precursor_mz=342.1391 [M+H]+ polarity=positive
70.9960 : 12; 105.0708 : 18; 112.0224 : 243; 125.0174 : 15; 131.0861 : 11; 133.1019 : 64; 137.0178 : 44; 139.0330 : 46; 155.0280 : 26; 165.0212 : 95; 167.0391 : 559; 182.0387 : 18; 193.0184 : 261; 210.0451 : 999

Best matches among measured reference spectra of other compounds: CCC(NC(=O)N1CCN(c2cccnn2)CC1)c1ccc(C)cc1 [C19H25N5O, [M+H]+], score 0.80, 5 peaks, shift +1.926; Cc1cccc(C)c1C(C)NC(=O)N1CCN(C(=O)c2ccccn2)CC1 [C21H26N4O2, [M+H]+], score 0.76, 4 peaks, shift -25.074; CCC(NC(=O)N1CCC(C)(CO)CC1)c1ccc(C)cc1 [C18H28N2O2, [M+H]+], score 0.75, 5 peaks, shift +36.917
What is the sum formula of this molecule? C17H19N5OS
Which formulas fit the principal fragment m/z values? 210.0451 C7H8N5OS+, 193.0184 C7H5N4OS+, 167.0391 C6H7N4S+
What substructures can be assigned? amide, benzene ring, thiazole
Predicted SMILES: Cc1ccc(C)c(C(C)NC(=O)c2sc(-c3nnc[nH]3)nc2C)c1
Which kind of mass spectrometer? Bruker timsTOF Pro 2
Collision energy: 40 eV
Collision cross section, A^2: 189.8
